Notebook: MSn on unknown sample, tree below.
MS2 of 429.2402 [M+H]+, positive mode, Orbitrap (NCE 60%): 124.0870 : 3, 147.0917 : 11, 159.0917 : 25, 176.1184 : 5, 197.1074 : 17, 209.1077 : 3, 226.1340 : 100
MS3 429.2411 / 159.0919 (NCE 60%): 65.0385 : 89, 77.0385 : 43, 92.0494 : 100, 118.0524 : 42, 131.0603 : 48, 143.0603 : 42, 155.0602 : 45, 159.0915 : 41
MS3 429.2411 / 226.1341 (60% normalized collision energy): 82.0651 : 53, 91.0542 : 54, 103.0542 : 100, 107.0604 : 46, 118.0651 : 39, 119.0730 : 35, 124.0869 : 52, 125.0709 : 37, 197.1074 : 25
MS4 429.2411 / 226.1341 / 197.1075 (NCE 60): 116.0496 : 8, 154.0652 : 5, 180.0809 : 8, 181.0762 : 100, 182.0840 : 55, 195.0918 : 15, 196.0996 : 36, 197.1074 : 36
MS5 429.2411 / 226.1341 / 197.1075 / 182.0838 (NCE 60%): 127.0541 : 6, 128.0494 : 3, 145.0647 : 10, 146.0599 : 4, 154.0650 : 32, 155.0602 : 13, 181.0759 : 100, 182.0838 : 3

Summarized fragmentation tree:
C25H29N6O+, minus C15H18N4O gives C10H11N2+
C25H29N6O+, minus C11H13N3O gives C14H16N3+, minus CH3N gives C13H13N2+, minus CH3 gives C12H10N2+
1. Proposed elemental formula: C25H28N6O
2. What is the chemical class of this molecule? Carboxylic acids and derivatives / Amino acids, peptides, and analogues
3. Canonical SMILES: O=C(NCCc1nc2ccccc2n1C)C(Cc1ccccc1)Nc1nc(C)cc(C)n1
